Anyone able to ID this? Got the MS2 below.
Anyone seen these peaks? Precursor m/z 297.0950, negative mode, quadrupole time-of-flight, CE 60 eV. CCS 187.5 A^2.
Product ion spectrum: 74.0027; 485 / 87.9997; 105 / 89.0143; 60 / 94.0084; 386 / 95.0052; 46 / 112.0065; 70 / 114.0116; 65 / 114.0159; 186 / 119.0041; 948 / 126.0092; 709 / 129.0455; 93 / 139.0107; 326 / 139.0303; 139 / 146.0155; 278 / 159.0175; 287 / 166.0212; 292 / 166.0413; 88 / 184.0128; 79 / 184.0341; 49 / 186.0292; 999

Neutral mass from [M-H]-: 297.0950 + 1.0073 = 298.1023 Da.
41 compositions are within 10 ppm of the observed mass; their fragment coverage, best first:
C13H13F3N4O -6.3 ppm, 99%
C12H16FN4O2P +9.3 ppm, 96%
C8H13F3N6O3 +7.2 ppm, 85%
C13H16ClFN4O +8.8 ppm, 83%
The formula C13H13F3N4O best accounts for the observed fragments, at -6.3 ppm and RDBE 8.
Consistent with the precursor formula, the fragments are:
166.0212 C7H2F2N3-, loss of C6H10FNO
159.0175 C6H2F3N2-, loss of C7H10N2O
146.0155 C7HFN3-, loss of C6H11F2NO
139.0303 C9H3N2-, loss of C4H9F3N2O
139.0107 C6HF2N2-, loss of C7H11FN2O
The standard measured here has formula C13H13F3N4O and structure CC1NC(=O)CCC1Nc1ccc(C(F)(F)F)c(C#N)n1.
